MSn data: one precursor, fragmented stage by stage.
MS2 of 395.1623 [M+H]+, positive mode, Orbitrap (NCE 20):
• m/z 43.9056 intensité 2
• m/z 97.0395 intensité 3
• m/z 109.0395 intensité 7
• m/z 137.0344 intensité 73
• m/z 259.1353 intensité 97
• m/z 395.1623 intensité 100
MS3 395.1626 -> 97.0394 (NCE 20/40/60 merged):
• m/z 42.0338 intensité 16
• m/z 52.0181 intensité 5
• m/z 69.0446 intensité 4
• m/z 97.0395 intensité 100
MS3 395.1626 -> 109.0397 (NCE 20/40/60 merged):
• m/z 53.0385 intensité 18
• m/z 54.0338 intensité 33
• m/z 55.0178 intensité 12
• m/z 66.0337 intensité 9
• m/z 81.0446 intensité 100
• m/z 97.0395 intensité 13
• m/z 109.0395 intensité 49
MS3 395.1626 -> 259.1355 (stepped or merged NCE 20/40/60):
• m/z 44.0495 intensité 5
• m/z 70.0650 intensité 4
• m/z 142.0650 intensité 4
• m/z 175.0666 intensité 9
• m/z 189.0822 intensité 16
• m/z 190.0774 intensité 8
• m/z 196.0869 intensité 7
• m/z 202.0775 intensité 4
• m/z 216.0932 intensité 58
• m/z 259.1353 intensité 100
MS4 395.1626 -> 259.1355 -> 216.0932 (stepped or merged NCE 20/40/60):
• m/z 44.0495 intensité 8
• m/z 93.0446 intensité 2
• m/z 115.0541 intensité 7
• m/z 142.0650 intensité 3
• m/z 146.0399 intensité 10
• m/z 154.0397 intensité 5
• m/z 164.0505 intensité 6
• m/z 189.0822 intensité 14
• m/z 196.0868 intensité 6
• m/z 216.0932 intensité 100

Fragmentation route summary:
C20H20FN6O2+ -(C16H15FN4O)-> C4H5N2O+
C20H20FN6O2+ -(C15H15FN4O)-> C5H5N2O+
C20H20FN6O2+ -(C6H4N2O2)-> C14H16FN4+ -(C2H5N)-> C12H11FN3+
Question: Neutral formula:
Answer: C20H19FN6O2
Question: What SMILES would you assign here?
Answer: O=C(Cn1ncccc1=O)N1CCN(c2ncnc(-c3ccccc3)c2F)CC1
